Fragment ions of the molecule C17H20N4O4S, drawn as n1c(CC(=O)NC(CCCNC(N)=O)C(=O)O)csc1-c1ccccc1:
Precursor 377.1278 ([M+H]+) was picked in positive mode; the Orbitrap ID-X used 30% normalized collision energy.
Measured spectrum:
high, > 30 %: 70.0651 [C4H8N+], 174.0373 [C10H8NS+], 201.0482 [C11H9N2S+], 202.0322 [C11H8NOS+], 220.0428, 360.1010 [C17H18N3O4S+] | mid, 5–30 %: 113.0709 [C5H9N2O+], 114.0550 [C5H8NO2+], 115.0866 [C5H11N2O+], 159.0764 [C6H11N2O3+], 219.0588 [C11H11N2OS+], 316.1116 [C16H18N3O2S+] | low, ≤ 5 %: 133.0972 [C5H13N2O2+], 176.1032 [C6H14N3O3+], 342.0904 [C17H16N3O3S+]
